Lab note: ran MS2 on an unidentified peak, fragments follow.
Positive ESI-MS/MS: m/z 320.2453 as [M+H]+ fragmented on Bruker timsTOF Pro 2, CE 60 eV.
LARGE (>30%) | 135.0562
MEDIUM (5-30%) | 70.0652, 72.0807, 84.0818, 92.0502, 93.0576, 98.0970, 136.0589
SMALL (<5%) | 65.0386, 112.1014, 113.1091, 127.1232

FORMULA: C17H29N5O
SMILES: CCN1CCN(CC(C)CNC(=O)NCc2cccnc2)CC1
